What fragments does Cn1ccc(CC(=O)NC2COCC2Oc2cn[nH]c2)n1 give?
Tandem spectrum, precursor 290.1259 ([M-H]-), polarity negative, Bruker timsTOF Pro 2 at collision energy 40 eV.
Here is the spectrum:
low [up to 5%]:
106.017	121.042 [C6H5N2O-]
mid [5 to 30%]:
109.041 [C5H5N2O-]	138.067 [C6H8N3O-]	168.078 [C7H10N3O2-]
high [over 30%]:
82.018
CCS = 164.1
